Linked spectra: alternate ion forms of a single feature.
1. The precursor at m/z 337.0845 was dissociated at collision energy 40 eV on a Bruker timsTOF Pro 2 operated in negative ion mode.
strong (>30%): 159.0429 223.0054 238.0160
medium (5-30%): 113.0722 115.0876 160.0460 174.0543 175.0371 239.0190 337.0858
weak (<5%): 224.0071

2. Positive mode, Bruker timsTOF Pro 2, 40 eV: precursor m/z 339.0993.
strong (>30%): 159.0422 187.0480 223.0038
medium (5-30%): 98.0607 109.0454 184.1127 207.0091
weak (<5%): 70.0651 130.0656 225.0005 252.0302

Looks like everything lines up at 338.0918 from 337.0845 as [M-H]-; 338.0920 from 339.0993 as [M+H]+ neutral.
What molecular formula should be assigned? C13H17F3N2O3S
Note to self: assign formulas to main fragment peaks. from the [M-H]- precursor, 238.0160 C8H7F3NO2S-, 223.0054 C8H6F3O2S-, 159.0429 C8H6F3-, 115.0876 C5H11N2O-, 113.0722 C5H9N2O-
Which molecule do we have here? 2-[4-methyl-3-(trifluoromethyl)benzenesulfonamido]-N-(propan-2-yl)acetamide
Candidate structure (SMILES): Cc1ccc(S(=O)(=O)NCC(=O)NC(C)C)cc1C(F)(F)F
